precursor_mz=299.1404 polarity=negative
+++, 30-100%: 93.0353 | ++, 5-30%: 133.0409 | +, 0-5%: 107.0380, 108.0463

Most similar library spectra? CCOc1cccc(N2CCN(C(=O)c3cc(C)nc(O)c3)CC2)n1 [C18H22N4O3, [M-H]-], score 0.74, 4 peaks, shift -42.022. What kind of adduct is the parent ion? [M-H]-. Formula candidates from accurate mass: C17H20N2O3 (+0.9 ppm), C17H20F4 (-8.1 ppm), C15H19F3N2O (+9.1 ppm); 33 CHNOPSFCl formulas within 10 ppm. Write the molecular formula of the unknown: C17H20N2O3. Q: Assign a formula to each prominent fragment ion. 133.0409 C7H5N2O-; 108.0463 C6H6NO-; 93.0353 C6H5O-. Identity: 6-methyl-4-oxo-N-(2-phenoxybutyl)-1,4-dihydropyridine-3-carboxamide. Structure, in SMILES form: c1(C(=O)NCC(CC)Oc2ccccc2)c[nH]c(C)cc1=O. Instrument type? Bruker timsTOF Pro 2. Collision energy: 60 eV. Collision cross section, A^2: 177.9.
